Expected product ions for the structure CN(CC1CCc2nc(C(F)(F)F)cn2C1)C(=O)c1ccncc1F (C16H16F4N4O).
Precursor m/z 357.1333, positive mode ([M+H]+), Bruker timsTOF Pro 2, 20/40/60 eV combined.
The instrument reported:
357.1352=100 / 337.1278=15 / 203.0801=19 / 187.0485=2 / 183.0738=22 / 168.0504=5 / 163.0674=5 / 149.0332=3 /
124.0199=34 / 96.0250=9
CCS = 173.3
